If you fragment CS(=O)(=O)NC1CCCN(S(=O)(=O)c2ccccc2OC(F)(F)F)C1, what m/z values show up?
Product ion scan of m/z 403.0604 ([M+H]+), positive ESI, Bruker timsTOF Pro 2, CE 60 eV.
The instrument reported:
# large, > 30 %
95.030
# medium, 5–30 %
75.023 [C6H3+], 83.030, 92.026 [C6H4O+], 111.025, 123.036, 158.018, 158.992, 224.982
# small, ≤ 5 %
74.015 [C6H2+], 115.002, 150.035
Collision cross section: 170.7
